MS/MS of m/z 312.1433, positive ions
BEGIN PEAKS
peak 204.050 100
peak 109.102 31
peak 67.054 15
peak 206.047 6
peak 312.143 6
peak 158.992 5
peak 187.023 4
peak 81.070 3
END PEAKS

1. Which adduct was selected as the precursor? [M+H]+
2. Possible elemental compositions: C9H22FN7S2 (-0.6 ppm), C16H22FNO2S (+1.6 ppm), C13H21ClF3N3 (-5.1 ppm), C16H25NOS2 (-5.6 ppm), C11H17N7O4 (+5.9 ppm); 25 CHNOPSFCl formulas within 10 ppm
3. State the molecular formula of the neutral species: C16H22FNO2S
4. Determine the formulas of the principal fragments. 204.050 C8H11FNO2S+; 109.102 C8H13+; 67.054 C5H7+
5. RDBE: 6
6. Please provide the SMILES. O=S(=O)(CCNC1(C2CCC2)CCC1)c1ccc(F)cc1
7. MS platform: Bruker timsTOF Pro 2
8. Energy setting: 20 eV
9. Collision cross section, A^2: 172.3
